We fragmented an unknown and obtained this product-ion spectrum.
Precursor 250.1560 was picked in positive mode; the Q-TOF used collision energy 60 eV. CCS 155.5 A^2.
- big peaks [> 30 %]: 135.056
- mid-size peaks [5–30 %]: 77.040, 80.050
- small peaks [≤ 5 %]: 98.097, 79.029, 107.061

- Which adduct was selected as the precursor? [M+H]+
- Neutral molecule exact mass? 249.1477
- Main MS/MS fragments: 135.056 C7H7N2O+; 80.050 C5H6N+; 77.040 C6H5+
- Top-ranked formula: C13H19N3O2
- What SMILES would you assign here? CC1CC(O)CN(C(=O)c2n[nH]c3c2CCC3)C1
